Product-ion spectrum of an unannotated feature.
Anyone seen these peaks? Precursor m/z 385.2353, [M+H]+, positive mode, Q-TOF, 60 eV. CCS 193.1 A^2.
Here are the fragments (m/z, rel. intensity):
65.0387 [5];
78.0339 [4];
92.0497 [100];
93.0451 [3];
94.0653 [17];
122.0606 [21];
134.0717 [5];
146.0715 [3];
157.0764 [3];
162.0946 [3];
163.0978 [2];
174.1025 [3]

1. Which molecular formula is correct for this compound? C20H28N6O2
2. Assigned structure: COc1ncccc1CNC1CCN(c2nc(C(=O)N(C)C)nc(C)c2C)C1
